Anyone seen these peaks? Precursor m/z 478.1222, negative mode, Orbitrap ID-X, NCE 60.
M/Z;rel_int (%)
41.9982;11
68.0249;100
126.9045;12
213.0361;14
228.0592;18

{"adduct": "[M+Cl]-", "formula": "C23H21N7OS", "groups": "amide, benzene ring, pyridine, thiophene, pyrazole", "smiles": "Cc1nn(C)c2nc(-c3cccs3)cc(C(=O)NCc3ccccc3Cn3cncn3)c12"}
